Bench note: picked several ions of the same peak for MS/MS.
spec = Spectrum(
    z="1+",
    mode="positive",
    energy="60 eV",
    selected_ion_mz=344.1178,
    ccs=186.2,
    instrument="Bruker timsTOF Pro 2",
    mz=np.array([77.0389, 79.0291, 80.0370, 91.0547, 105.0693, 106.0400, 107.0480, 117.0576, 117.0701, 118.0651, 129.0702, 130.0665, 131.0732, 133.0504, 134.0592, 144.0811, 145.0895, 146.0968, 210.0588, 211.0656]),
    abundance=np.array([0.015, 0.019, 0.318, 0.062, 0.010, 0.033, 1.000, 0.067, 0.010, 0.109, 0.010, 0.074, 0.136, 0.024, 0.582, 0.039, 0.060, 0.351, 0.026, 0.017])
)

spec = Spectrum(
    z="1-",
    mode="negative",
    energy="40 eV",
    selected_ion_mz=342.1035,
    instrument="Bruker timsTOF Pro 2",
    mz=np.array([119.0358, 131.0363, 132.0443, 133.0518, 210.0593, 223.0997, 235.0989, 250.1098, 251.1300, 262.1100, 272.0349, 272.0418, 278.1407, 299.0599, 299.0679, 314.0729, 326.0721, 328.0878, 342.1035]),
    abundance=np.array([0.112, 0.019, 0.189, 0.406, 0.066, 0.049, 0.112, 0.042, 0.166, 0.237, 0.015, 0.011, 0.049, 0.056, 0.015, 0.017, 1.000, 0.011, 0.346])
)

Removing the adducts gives 343.1105 from 344.1178 as [M+H]+; 343.1108 from 342.1035 as [M-H]-.
formula: C16H17N5O2S
fragments: from the [M+H]+ precursor, 146.0968 C10H12N+; 131.0732 C9H9N+; 130.0665 C9H8N+; 118.0651 C8H8N+; 117.0576 C8H7N+
smiles: CN1CCCc2ccc(S(=O)(=O)Nc3ccc4nncn4c3)cc21
